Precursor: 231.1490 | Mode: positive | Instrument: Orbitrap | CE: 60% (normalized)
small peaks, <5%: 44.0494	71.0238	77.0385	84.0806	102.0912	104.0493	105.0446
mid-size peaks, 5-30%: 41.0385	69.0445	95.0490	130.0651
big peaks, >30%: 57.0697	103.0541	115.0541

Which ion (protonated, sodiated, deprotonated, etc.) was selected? [M+H]+. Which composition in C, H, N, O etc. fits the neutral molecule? C14H18N2O. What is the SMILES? CC(C)(C)C(=O)N1N=CCC1c1ccccc1.
